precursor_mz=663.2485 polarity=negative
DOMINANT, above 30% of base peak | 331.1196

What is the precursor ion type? [2M-H]-
What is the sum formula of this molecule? C19H16N4O2
Identify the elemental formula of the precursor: C38H31N8O4-
Instrument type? Bruker timsTOF Pro 2
Energy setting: 20 eV
Collision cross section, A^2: 257.7
